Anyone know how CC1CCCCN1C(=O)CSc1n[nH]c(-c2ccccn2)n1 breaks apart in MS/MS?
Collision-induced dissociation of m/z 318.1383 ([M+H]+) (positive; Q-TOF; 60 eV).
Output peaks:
105.0456	100
78.0343	44	C5H4N+
98.0974	17	C6H12N+
132.0562	15
92.0501	13	C6H6N+
100.1132	7	C6H14N+
122.0067	6
191.0386	3	C8H7N4S+
144.0858	3	C7H14NS+
147.0674	3	C7H7N4+
163.0327	2
136.0226	2	C7H6NS+
112.1130	2	C7H14N+
123.0142	2	C6H5NS+
84.0808	2	C5H10N+
